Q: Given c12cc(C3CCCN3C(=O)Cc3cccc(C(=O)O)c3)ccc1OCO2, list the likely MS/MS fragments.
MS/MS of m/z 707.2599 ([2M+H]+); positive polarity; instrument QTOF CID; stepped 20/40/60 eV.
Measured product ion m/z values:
#1 moz=70.0659, height=4, id=C4H8N+
#2 moz=117.0704, height=2, id=C9H9+
#3 moz=175.0761, height=11, id=C11H11O2+
#4 moz=232.0975, height=16, id=C13H14NO3+
#5 moz=354.1350, height=100, id=C20H20NO5+
